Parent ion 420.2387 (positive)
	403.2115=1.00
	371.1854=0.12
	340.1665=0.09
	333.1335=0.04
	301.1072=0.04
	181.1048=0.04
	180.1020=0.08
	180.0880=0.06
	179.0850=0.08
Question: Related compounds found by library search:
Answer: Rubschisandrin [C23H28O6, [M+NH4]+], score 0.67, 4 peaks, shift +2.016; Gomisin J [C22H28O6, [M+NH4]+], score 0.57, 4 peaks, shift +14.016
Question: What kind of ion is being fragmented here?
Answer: [M+NH4]+
Question: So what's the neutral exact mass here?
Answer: 402.2042
Question: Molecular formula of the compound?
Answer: C23H30O6
Question: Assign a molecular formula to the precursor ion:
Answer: C23H34NO6+
Question: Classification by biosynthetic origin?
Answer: Shikimates and Phenylpropanoids / Lignans / Dibenzocyclooctadienes lignans
Question: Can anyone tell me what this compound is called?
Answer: Schisanhenol
Question: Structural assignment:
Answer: COc1cc2c(c(O)c1OC)-c1c(cc(OC)c(OC)c1OC)CC(C)C(C)C2
Question: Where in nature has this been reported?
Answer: Schisandra chinensis, Schisandra sphenanthera, Schisandra rubriflora, Schisandra arisanensis and others
Question: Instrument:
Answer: Orbitrap ID-X
Question: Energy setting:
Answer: 20% (normalized)
